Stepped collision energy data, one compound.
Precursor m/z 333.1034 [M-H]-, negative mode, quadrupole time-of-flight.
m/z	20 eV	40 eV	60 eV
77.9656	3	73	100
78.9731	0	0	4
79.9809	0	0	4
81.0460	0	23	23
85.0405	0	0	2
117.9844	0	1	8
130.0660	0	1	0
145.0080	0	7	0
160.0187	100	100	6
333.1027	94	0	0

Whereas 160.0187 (C4H6N3O2S-) is the most intense fragment under gentle conditions, 77.9656 (NO2S-) prevails under harsh ones.
Fragments: 160.0187 C4H6N3O2S-; 81.0460 C4H5N2-; 77.9656 NO2S-
Formula: C15H18N4O3S
Smiles: Cn1cc(S(=O)(=O)NC(CO)Cc2c[nH]c3ccccc23)cn1
